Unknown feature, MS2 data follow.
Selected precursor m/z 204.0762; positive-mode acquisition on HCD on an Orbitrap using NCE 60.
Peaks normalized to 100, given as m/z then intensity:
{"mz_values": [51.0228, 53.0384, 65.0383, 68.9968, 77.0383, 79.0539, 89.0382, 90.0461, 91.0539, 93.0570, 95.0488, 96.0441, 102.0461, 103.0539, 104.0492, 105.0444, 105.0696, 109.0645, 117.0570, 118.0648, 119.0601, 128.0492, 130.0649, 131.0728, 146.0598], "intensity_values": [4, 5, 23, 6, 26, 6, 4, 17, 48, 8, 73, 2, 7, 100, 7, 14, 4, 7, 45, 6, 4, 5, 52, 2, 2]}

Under [M+H]+, neutral M equals 204.0762 - 1.0073 = 203.0689 Da.
Formula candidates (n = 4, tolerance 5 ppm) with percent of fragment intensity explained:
C5H10ClN7 +1.5 ppm, 7%
C10H9N3O2 -2.7 ppm, 100%
C5H9F4N3O +3.7 ppm, 60%
Fragment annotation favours C10H9N3O2, with a -2.7 ppm error and RDBE of 8.
With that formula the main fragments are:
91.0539 C7H7+, loss of C3H3N3O2
90.0461 C7H6+, loss of C3H4N3O2
89.0382 C7H5+, loss of C3H5N3O2
79.0539 C6H7+, loss of C4H3N3O2
77.0383 C6H5+, loss of C4H5N3O2; phenyl
The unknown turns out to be 1-(4-methylphenyl)-1H-1,2,3-triazole-4-carboxylic acid; its formula is C10H9N3O2 and its SMILES is Cc1ccc(-n2cc(C(=O)O)nn2)cc1.
